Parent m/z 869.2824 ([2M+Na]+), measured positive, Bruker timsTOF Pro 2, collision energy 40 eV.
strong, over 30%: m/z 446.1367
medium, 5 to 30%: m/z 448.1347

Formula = C22H22ClN5O2
